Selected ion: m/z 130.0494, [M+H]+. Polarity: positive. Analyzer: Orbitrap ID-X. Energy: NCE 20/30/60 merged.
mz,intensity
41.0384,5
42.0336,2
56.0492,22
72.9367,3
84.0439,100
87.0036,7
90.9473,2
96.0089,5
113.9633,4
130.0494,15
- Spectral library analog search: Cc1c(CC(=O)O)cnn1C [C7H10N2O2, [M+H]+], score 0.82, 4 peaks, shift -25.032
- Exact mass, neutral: 129.0426
- Formulas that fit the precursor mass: C5H7NO3 (-3.6 ppm)
- State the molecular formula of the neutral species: C5H7NO3
- NPClassifier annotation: Amino acids and Peptides; Small peptides; Aminoacids
- Structure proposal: O=C1CCC(C(=O)O)N1
- Name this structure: L-Pyroglutamic acid
